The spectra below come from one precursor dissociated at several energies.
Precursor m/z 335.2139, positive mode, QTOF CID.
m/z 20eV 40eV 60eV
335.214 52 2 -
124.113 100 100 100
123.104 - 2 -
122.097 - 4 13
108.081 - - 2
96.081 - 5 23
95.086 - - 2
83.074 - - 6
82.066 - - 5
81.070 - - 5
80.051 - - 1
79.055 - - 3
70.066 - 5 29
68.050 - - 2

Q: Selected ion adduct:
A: [M+H]+
Q: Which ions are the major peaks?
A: 124.113 C8H14N+, 96.081 C6H10N+, 70.066 C4H8N+
Q: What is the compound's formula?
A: C19H27FN2O2
Q: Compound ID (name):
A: N-{5-fluoro-2-[(oxolan-2-yl)methoxy]phenyl}-octahydroindolizin-7-amine
Q: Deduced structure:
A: Fc1ccc(OCC2CCCO2)c(NC2CCN3CCCC3C2)c1
